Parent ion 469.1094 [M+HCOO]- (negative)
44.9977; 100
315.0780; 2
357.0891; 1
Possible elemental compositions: C21H25ClO5S (+0.2 ppm), C19H19ClF2N4O3 (-0.4 ppm), C14H22ClF5N4OS (-2.6 ppm); 125 CHNOPSFCl formulas within 5 ppm
Molecular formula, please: C21H25ClO5S
Double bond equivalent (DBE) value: 9
Top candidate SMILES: C1(O)C(c2ccc(Cl)c(Cc3ccc(OCC)cc3)c2)OC(SC)C(O)C1O
What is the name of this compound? Sotagliflozin
MS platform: Orbitrap ID-X
Collision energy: NCE 20%
